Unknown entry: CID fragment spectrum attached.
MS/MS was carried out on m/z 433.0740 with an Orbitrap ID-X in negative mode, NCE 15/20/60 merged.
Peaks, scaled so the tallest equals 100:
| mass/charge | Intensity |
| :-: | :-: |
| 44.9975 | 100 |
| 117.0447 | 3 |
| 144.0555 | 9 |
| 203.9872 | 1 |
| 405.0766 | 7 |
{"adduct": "[M+HCOO]-", "precursor_ion": "C19H18ClN4O4S-", "formula": "C18H17ClN4O2S", "rdbe": "12", "smiles": "Cc1ccc(Cl)cc1S(=O)(=O)N1CC(n2cc(-c3ccccc3)nn2)C1"}
